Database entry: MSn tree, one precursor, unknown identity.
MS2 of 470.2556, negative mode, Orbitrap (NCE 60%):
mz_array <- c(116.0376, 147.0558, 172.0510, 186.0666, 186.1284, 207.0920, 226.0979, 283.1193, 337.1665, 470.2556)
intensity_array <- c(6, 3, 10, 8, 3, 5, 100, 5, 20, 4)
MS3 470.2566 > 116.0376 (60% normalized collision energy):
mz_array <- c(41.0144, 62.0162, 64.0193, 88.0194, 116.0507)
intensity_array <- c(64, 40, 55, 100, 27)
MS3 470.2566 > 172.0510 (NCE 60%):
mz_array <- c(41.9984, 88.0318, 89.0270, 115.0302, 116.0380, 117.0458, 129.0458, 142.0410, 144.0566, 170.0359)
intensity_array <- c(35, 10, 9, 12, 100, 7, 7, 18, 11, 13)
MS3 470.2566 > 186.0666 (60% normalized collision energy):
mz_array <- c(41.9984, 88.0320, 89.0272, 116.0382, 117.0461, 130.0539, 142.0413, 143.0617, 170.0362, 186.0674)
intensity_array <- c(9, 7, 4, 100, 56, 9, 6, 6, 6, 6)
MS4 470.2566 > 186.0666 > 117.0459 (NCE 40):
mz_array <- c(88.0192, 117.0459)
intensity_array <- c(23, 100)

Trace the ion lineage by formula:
C28H32N5O2- -(C21H28N3O2)-> C7H4N2-
C28H32N5O2- -(C19H26N2O)-> C9H6N3O-
C28H32N5O2- -(C18H24N2O)-> C10H8N3O- -(C3H3NO)-> C7H5N2-
Ionization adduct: [M-H]-
Formula: C28H33N5O2
Proposed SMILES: CC1Cc2ccccc2N1C1CCN(C(=O)C2CCCN(C(=O)c3ccc4[nH]ncc4c3)C2)CC1
